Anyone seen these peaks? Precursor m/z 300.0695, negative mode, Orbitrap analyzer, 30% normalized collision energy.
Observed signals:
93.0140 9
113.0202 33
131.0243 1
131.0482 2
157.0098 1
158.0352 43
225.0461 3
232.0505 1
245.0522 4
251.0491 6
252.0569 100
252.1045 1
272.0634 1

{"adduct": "[M-H]-", "formula": "C14H9F2N5O", "fragments": "113.0202 C6H3F2-, 93.0140 C6H2F-", "smiles": "O=C(Nc1ccc(-n2cnnn2)cc1)c1ccc(F)cc1F"}
